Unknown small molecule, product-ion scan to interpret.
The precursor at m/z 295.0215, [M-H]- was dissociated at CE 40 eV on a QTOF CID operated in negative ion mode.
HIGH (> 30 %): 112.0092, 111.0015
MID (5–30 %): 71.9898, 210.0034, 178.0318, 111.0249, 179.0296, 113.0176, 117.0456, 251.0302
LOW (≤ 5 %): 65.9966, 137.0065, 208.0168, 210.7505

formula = C12H12N2O3S2
smiles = CCc1ccc(C(=O)NCc2nc(C(=O)O)cs2)s1
